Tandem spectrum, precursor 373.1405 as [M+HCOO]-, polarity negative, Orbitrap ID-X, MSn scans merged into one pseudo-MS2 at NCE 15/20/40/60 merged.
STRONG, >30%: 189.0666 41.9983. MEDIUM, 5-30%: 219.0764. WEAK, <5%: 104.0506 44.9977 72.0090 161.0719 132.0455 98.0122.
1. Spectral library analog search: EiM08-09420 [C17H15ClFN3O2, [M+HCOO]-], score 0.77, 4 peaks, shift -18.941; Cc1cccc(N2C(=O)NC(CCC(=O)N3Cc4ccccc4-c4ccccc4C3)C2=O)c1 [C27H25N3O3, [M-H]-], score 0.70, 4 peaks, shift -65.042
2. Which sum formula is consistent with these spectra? C18H20N2O4
3. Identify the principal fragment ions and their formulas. 219.0764 C11H11N2O3-, 189.0666 C10H9N2O2-, 41.9983 CNO-
4. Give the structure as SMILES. O=C(NC(CO)C(=O)NCc1ccccc1)OCc1ccccc1
